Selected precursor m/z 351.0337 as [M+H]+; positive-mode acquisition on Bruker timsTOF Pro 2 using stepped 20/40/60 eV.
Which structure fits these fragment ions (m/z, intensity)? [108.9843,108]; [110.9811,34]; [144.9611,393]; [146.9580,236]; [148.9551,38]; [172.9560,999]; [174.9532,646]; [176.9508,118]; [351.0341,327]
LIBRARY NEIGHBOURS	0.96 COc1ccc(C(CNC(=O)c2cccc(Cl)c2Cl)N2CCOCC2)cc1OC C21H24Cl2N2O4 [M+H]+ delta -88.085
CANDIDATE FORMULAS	C13H16Cl2N2O3S (+1.6 ppm), C10H17Cl2FN2O4S (-1.7 ppm), C12H10N6O3S2 (+2.4 ppm); 149 CHNOPSFCl formulas within 10 ppm
FORMULA	C13H16Cl2N2O3S
SMILES	CS(=O)(=O)N1CCCN(C(=O)c2cccc(Cl)c2Cl)CC1
NAME	1-(2,3-dichlorobenzoyl)-4-methanesulfonyl-1,4-diazepane
